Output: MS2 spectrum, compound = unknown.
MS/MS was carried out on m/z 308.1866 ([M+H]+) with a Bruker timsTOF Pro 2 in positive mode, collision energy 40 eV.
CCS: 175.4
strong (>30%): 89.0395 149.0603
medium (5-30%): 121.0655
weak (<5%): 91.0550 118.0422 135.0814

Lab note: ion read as [M+H]+, so M = 308.1866 - 1.0073 = 307.1793 Da.
A 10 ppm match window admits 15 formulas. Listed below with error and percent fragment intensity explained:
C14H26FNO5 -0.6 ppm, 100%
C17H25NO4 +3.1 ppm, 100%
C15H22FN5O -4.9 ppm, 100%
C10H22FN7O3 +8.2 ppm, 100%
Fragment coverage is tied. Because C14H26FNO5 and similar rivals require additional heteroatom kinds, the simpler C17H25NO4 is chosen (+3.1 ppm; RDBE 6).
Peak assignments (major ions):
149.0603 C9H9O2+, loss of C8H17NO2
121.0655 C8H9O+, loss of C9H17NO3
89.0395 C7H5+, loss of C10H21NO4
Best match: COCc1ccc(C(=O)N2CC(COC)OC(C)(C)C2)cc1 [C17H25NO4]
